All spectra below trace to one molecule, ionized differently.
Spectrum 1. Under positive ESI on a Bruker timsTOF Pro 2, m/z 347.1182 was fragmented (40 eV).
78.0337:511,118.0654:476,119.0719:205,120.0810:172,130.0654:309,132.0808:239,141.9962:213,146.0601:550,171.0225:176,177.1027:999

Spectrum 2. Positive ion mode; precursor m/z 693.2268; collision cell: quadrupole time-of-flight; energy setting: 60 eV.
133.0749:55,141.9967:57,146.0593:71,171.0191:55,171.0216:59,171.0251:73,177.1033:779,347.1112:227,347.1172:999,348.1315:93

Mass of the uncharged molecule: 346.1109 from 347.1182 as [M+H]+; 346.1098 from 693.2268 as [2M+H]+.
Best-fit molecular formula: C16H18N4O3S
Annotated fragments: from the [2M+H]+ precursor, 347.1172 C16H19N4O3S+, 177.1033 C10H13N2O+, 171.0216 C6H7N2O2S+, 146.0593 C9H8NO+, 141.9967 C5H4NO2S+
Structure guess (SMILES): CN1C(=O)CC(CNS(=O)(=O)c2cccnc2)C1c1cccnc1
State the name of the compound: N-{[(2R,3S)-1-methyl-5-oxo-2-(pyridin-3-yl)pyrrolidin-3-yl]methyl}pyridine-3-sulfonamide
